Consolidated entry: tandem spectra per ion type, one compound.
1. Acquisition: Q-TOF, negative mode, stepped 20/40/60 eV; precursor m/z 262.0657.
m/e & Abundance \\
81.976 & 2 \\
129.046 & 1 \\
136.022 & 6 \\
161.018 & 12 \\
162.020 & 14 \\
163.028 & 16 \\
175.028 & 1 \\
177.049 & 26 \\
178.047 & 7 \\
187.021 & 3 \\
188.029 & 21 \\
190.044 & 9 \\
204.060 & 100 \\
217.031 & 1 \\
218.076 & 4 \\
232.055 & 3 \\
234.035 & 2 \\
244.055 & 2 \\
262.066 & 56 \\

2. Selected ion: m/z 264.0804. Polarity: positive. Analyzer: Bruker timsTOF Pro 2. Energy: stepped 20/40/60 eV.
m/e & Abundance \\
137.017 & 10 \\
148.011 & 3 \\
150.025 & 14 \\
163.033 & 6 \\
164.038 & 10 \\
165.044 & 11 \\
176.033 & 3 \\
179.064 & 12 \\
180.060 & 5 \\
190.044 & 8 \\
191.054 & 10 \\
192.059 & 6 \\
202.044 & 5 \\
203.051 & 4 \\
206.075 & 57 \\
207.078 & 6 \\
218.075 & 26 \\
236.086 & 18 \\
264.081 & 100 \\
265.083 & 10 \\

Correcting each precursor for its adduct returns 263.0730 from 262.0657 as [M-H]-, 263.0731 from 264.0804 as [M+H]+.
Formula	C12H13N3O2S
Fragments	from the [M+H]+ precursor, 236.086 C11H14N3OS+, 218.075 C11H12N3S+, 206.075 C10H12N3S+, 150.025 C7H6N2S+, 137.017 C6H5N2S+
Smiles	CCc1cc2c(NC3CCOC3=O)ncnc2s1
